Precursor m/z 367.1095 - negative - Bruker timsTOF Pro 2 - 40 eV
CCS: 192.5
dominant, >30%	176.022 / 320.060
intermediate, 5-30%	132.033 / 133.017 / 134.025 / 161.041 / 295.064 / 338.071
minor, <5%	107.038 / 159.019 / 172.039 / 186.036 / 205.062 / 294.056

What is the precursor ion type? [M-H]-
Predicted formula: C20H17FN2O4
In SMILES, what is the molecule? CCOc1ccc(NC(=O)c2ccc(-c3ccc(F)cc3)o2)c(C(N)=O)c1
